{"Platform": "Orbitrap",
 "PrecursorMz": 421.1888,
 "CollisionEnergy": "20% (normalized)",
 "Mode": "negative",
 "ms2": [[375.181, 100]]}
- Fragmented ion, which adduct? [M+HCOO]-
- Candidate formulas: C18H33Cl2F3 (-1.4 ppm), C10H27F2N8O3P (-1.5 ppm), C22H24N4O2 (+1.8 ppm), C12H25FN10OS (-3.1 ppm), C14H29ClN8S (-4.9 ppm); 34 CHNOPSFCl formulas within 5 ppm
- Molecular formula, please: C22H24N4O2
- Fragment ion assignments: 375.181 C22H23N4O2-
- Substructures: amide, benzene ring, pyrazole
- Identify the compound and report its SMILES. Cc1cccc(C)c1NC(=O)CNC(=O)c1cnn(Cc2ccccc2)c1C
